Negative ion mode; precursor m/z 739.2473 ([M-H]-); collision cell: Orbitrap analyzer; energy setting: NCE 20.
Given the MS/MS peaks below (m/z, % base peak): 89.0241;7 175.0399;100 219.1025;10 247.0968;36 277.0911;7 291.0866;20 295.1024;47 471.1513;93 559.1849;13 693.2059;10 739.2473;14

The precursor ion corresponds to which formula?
C34H43O18-
Give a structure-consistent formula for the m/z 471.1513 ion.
C21H27O12-
Precursor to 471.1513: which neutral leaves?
C13H16O6
Provide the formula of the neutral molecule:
C34H44O18
Predicted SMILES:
COc1cc(C=CC(=O)OC(C)(C)C(OC2OC(CO)C(O)C(O)C2O)C(=O)OCc2ccc(OC3OC(CO)C(O)C(O)C3O)cc2)ccc1O
